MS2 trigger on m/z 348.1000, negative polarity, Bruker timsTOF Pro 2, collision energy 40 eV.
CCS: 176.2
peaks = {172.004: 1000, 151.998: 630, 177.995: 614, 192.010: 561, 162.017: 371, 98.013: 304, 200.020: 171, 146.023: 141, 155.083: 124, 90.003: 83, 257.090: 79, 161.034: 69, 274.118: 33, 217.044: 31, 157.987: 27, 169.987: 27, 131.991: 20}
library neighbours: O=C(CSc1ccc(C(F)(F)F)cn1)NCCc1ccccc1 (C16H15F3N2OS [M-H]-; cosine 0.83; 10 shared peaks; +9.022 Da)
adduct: [M-H]-
formula: C14H18F3N3O2S
smiles: CC(C)(C)C(NC(=O)CSc1ccc(C(F)(F)F)cn1)C(N)=O
